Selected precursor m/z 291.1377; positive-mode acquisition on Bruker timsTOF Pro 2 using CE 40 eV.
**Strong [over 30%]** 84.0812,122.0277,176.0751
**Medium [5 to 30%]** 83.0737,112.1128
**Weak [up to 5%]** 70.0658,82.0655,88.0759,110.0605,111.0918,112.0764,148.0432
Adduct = [M+H]+
Fragments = 176.0751 C7H14NO2S+, 122.0277 C3H8NO2S+, 112.1128 C7H14N+, 84.0812 C5H10N+, 83.0737 C5H9N+
Diagnostic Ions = 84.0812 = tetrahydropyridinium (piperidine type)
Formula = C12H22N2O4S
Rdbe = 3
Groups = amide; alcohol; sulfonamide; piperidine
Smiles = CCS(=O)(=O)N1CCCC(C(=O)NC2CC(O)C2)C1
